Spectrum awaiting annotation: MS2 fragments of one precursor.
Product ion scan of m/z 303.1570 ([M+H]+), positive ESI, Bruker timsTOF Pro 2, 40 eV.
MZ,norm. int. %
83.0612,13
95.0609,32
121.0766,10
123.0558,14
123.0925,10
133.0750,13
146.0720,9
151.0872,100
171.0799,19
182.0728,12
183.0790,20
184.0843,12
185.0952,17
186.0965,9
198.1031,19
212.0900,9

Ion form [M+H]+; neutral M computed as 303.1570 - 1.0073 = 302.1497.
30 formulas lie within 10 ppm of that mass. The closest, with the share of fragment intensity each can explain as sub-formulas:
C11H19FN6O3 -1.8 ppm, 94%
C14H18N6O2 +2.0 ppm, 94%
C12H23N4O3P -3.5 ppm, 88%
C11H22N6O2S -9.2 ppm, 79%
Result: C14H18N6O2 (+2.0 ppm, RDBE 9). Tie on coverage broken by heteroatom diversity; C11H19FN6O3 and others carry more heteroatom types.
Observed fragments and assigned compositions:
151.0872 C8H11N2O+, loss of C6H8N4O
133.0750 C8H9N2+, loss of C6H10N4O2
123.0925 C7H11N2+, loss of C7H8N4O2
123.0558 C6H7N2O+, loss of C8H12N4O
121.0766 C7H9N2+, loss of C7H10N4O2
95.0609 C5H7N2+, loss of C9H12N4O2
83.0612 C4H7N2+, loss of C10H12N4O2
The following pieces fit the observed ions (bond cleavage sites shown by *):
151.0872 *C1CCOC1c1ccnn1C
123.0558 *COC(*)c1ccnn1C
95.0609 *C(*)c1ccnn1C
83.0612 *c1ccnn1C
Everything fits CNC(=O)c1ccc(NC2CCOC2c2ccnn2C)nn1, a C14H18N6O2 molecule.
